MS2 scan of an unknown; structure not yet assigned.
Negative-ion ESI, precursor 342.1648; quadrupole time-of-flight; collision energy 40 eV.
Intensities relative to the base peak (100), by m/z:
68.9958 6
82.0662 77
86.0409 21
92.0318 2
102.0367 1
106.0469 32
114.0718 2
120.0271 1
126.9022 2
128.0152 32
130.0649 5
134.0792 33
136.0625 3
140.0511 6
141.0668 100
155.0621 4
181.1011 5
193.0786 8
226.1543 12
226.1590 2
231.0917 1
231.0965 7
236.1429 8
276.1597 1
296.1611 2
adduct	[M+HCOO]-
formula	C12H22F3N3O2
smiles	CCC(C)C(NC(=O)NC(C)C(=O)N(C)C)C(F)(F)F
